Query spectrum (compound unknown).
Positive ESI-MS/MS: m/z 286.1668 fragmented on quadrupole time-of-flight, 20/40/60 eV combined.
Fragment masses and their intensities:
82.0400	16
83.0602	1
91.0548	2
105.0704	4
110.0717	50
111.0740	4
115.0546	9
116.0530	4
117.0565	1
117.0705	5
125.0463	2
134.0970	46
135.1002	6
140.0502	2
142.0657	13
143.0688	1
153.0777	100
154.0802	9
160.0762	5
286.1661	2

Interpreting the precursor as [M+H]+ gives M = 286.1668 - 1.0073, i.e. 285.1595 Da.
Candidate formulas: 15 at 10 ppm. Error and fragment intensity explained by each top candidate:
C15H19N5O +2.0 ppm, 91%
C12H20FN5O2 -2.0 ppm, 80%
C15H27NS2 +3.6 ppm, 56%
C13H24N3O2P -3.8 ppm, 44%
C12H23N5OS -9.8 ppm, 82%
best_formula=C15H19N5O ppm_error=+2.0 rdbe=9
Assigned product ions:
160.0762 C10H10NO+, loss of C5H10N4
153.0777 C6H9N4O+, loss of C9H11N
142.0657 C10H8N+, loss of C5H12N4O
134.0970 C9H12N+, loss of C6H8N4O
115.0546 C9H7+, loss of C6H13N5O
110.0717 C5H8N3+, loss of C10H12N2O
82.0400 C3H4N3+, loss of C12H16N2O
Here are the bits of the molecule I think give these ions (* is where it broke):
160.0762 *C(=O)N1CCc2ccccc2C1
153.0777 *C(=O)NCc1nncn1CC
134.0970 *N1CCc2ccccc2C1
115.0546 *CCc1ccccc1C*
This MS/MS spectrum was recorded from CCn1cnnc1CNC(=O)N1CCc2ccccc2C1, which has the formula C15H19N5O.
